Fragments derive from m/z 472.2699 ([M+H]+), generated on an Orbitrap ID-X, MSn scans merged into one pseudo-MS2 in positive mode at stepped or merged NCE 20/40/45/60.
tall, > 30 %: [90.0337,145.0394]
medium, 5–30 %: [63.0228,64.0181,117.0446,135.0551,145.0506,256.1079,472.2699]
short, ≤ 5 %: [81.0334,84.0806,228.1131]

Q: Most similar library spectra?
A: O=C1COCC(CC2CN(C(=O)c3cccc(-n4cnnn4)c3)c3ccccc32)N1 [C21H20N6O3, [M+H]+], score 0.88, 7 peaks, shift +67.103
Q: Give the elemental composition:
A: C28H33N5O2
Q: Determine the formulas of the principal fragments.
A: 145.0394 C8H5N2O+, 90.0337 C6H4N+, 63.0228 C5H3+
Q: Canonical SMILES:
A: CC1Cc2ccccc2N1C1CCN(C(=O)C2CCCN(C(=O)c3ccc4[nH]ncc4c3)C2)CC1
